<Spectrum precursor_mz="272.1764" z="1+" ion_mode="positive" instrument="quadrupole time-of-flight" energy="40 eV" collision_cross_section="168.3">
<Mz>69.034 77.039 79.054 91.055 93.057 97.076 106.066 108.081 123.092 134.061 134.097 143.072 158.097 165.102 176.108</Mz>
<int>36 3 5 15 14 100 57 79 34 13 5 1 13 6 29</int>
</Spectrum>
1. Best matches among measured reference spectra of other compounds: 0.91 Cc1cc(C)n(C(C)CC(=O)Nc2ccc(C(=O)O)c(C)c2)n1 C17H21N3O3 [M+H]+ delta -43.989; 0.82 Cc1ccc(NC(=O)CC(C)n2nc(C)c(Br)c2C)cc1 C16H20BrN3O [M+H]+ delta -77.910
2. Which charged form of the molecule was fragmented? [M+H]+
3. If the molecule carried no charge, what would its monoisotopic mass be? 271.1685
4. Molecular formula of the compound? C16H21N3O
5. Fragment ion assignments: 123.092 C7H11N2+, 108.081 C7H10N+, 106.066 C7H8N+, 97.076 C5H9N2+, 69.034 C4H5O+
6. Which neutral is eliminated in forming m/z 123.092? C9H11NO
7. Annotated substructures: amide, benzene ring, pyrazole
8. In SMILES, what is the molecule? c1(C)cc(C)nn1C(C)CC(=O)Nc1ccc(C)cc1
